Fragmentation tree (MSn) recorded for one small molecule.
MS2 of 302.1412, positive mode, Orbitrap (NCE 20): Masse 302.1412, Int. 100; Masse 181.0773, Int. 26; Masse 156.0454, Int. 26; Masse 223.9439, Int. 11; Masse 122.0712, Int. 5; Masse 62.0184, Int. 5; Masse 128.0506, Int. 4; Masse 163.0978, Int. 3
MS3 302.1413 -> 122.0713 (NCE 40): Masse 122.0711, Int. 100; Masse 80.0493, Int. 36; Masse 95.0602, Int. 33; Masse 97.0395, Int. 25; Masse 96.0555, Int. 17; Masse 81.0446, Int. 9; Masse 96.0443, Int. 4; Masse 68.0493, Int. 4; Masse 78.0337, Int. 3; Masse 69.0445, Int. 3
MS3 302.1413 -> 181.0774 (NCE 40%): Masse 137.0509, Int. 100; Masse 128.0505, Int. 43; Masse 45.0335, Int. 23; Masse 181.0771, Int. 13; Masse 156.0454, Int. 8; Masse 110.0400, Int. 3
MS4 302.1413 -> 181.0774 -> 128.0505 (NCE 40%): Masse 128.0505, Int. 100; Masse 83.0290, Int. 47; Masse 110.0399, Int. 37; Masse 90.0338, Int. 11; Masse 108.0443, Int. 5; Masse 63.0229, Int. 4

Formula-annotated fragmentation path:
C15H17FN5O+ -(C9H9FN2O)-> C6H8N3+
C15H17FN5O+ -(C6H7N3)-> C9H10FN2O+
ADDUCT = [M+H]+
FORMULA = C15H16FN5O
SMILES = c1cnc(N2CCN(C(=O)c3ncc(F)cc3C)CC2)nc1
